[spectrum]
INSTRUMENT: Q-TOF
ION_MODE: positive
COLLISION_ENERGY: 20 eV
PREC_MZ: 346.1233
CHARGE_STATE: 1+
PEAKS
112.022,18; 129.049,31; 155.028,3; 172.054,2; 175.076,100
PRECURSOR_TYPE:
[M+H]+
What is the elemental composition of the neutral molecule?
C17H19N3O3S
Propose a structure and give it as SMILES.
COc1cccc2cc(C(C)NC(=O)NC(C)c3nccs3)oc12
